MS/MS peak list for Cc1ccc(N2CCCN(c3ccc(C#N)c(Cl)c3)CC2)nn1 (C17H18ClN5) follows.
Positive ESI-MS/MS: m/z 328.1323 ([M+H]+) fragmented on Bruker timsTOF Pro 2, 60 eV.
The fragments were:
(165.0224,683) (163.0068,243) (155.0613,269) (143.0612,175) (142.0536,154) (136.0876,332)
(135.9958,255) (134.0723,269) (122.0720,1000) (110.0724,322) (95.0612,498) (93.0456,223)
Collision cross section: 166.8
